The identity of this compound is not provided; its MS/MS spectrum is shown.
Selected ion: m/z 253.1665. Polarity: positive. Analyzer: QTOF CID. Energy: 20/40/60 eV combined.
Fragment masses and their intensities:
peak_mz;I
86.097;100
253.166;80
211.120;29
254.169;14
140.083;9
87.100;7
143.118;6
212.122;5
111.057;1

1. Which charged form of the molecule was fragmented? [M+H]+
2. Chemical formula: C12H20N4O2
3. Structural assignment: C(C)(C)N(C)CC(=O)NCc1nc(C2CC2)no1
